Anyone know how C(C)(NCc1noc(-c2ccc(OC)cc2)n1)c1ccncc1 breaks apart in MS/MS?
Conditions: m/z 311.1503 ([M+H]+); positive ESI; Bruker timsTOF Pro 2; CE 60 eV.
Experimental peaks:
(77.0388,50);
(80.0497,100);
(94.0653,43);
(103.0546,22);
(106.0654,56);
(121.0764,75);
(122.0837,40);
(135.0444,20)
